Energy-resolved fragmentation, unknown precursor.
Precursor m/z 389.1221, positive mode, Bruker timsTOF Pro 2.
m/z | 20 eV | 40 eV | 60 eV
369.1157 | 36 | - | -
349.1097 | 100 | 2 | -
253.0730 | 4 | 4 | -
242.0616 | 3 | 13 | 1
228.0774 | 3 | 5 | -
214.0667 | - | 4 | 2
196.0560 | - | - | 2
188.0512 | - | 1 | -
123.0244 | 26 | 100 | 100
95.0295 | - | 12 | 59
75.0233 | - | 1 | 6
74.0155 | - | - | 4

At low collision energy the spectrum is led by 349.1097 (C19H14FN4O2+); at high energy, 123.0244 (C7H4FO+) takes over.
Adduct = [M+H]+
Fragments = 369.1157 C19H15F2N4O2+; 349.1097 C19H14FN4O2+; 242.0616 C14H9FNO2+; 123.0244 C7H4FO+; 95.0295 C6H4F+
Formula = C19H15F3N4O2
Smiles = Cc1[nH]nc(C(F)F)c1NC(=O)c1cccc(NC(=O)c2ccc(F)cc2)c1
Name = N-[3-(difluoromethyl)-5-methyl-1H-pyrazol-4-yl]-3-(4-fluorobenzamido)benzamide
